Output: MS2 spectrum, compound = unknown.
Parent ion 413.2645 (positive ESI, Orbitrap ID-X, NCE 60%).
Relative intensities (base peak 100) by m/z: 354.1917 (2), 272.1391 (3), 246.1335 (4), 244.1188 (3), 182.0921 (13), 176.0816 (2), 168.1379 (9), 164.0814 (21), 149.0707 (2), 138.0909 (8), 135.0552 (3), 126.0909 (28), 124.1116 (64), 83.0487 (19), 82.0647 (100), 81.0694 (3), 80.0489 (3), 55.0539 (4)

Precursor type [M+H]+; M(neutral) = 413.2645 - 1.0073 = 412.2572 Da.
The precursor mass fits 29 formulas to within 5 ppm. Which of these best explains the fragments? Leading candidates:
C21H36N2O6 -0.3 ppm, 89%
C22H40N2OS2 -2.4 ppm, 87%
C22H32N6O2 -3.5 ppm, 100%
Unlike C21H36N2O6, C22H32N6O2 can explain m/z 164.0814, namely as C8H10N3O+.
Given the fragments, C22H32N6O2 is the most plausible formula (-3.5 ppm; RDBE 10).
Fragment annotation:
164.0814 C8H10N3O+, loss of C14H23N3O
126.0909 C7H12NO+, loss of C15H21N5O
124.1116 C8H14N+, loss of C14H19N5O2
83.0487 C5H7O+, loss of C17H26N6O
82.0647 C5H8N+, loss of C17H25N5O2
Formula C22H32N6O2 - structure CC(C)N1CCC(CC(=O)N2CCc3c(c(-c4nc(C5CC5)no4)nn3C)C2)CC1.
